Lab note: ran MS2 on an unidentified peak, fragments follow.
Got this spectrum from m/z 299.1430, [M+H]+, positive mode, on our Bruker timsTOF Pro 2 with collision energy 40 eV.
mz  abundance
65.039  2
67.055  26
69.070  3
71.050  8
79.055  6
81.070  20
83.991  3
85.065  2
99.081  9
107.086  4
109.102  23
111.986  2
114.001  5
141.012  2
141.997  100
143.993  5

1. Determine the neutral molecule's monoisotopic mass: 298.1351
2. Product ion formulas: 141.997 C5H4NO2S+; 114.001 C4H4NOS+; 109.102 C8H13+; 99.081 C6H11O+; 81.070 C6H9+; 79.055 C6H7+; 71.050 C4H7O+; 67.055 C5H7+
3. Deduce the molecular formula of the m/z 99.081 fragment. C6H11O+
4. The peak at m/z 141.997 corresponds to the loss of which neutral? C9H19NO
5. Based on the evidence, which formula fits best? C14H22N2O3S
6. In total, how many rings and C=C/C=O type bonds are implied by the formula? 5
7. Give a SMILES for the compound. CCC1(CC)C(NC(=O)c2csc(CO)n2)CC1OC
8. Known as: N-(2,2-diethyl-3-methoxycyclobutyl)-2-(hydroxymethyl)-1,3-thiazole-4-carboxamide
